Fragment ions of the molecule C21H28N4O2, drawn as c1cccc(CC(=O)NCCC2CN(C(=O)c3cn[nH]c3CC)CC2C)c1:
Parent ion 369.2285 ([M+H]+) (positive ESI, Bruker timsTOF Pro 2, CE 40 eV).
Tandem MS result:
123.056 100 C6H7N2O+
112.112 72 C7H14N+
247.181 58 C15H23N2O+
91.055 9 C7H7+
129.139 7 C7H17N2+
155.119 5 C8H15N2O+
95.061 3 C5H7N2+
Ion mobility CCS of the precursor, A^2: 190.1
